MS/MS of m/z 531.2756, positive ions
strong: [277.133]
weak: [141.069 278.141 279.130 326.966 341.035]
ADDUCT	[2M+Na]+
FORMULA	C13H19FN2O2
PRECURSOR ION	C26H38F2N4NaO4+
FRAGMENTS	277.133 C13H19FN2NaO2+
GROUPS	amide; alcohol; pyrrolidine
SMILES	CC(C)n1cccc1C(=O)N1CC(F)CC1CO
INSTRUMENT	Bruker timsTOF Pro 2
COLLISION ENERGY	40 eV
CCS	220.8
